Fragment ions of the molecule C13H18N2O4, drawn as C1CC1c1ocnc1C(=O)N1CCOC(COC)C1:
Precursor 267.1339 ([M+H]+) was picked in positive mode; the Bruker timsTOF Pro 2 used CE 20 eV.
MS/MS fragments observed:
136.0401   100
267.1350   64
179.0822   52
235.1081   21
108.0452   13
180.0662   10
209.0925   4
135.0554   2
CCS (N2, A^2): 155.8
